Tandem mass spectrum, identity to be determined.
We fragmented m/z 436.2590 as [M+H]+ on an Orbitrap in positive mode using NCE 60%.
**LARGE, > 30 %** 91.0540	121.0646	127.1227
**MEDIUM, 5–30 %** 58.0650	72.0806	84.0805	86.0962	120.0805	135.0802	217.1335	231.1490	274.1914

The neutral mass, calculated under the [M+H]+ assumption, is 436.2590 - 1.0073 = 435.2517 Da.
Considering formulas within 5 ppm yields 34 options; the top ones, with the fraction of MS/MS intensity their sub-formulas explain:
C21H34ClN7O +0.9 ppm, 100%
C26H33N3O3 -1.1 ppm, 100%
C20H34N7O2P +1.3 ppm, 100%
Result: C26H33N3O3 (-1.1 ppm, RDBE 12). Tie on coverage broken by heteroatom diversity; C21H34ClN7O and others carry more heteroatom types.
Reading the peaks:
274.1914 C16H24N3O+, loss of C10H10O2
127.1227 C7H15N2+, loss of C19H19NO3
121.0646 C8H9O+, loss of C18H25N3O2
91.0540 C7H7+, loss of C19H27N3O3; benzyl/tropylium
58.0650 C3H8N+, loss of C23H26N2O3
Suggested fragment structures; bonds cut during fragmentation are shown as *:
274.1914 *N1CCCN(C2CCN(Cc3ccccc3)C2=O)CC1
121.0646 *Cc1ccccc1OC
91.0540 *Cc1ccccc1
Conclusion: 1-BENZYL-3-{4-[3-(2-METHOXYPHENYL)PROPANOYL]-1,4-DIAZEPAN-1-YL}PYRROLIDIN-2-ONE, C26H33N3O3, COc1ccccc1CCC(=O)N1CCCN(C2CCN(Cc3ccccc3)C2=O)CC1.
